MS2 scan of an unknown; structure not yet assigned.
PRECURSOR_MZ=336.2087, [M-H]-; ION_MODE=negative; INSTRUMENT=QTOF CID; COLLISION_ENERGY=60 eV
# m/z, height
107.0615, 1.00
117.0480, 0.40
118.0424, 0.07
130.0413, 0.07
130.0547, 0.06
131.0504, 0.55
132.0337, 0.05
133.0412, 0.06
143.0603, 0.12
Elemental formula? C21H27N3O
Chemical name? 2-(4-methylphenyl)-N-{2-[(1-methylpiperidin-4-yl)amino]phenyl}acetamide
Give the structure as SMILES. Cc1ccc(CC(=O)Nc2ccccc2NC2CCN(C)CC2)cc1
